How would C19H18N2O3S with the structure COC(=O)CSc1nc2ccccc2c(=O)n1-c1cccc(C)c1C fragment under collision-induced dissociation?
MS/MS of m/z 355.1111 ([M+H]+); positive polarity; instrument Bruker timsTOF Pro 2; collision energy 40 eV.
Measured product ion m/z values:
mz,intensity
323.0849,26
295.0906,36
267.0593,15
249.1030,31
234.0795,30
160.0763,17
148.0221,51
132.0449,100
